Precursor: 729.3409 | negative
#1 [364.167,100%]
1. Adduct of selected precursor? [2M-H]-
2. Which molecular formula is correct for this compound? C21H23N3O3
3. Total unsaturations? 12
4. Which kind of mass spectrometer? Bruker timsTOF Pro 2
5. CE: 40 eV
6. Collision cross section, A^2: 267.5
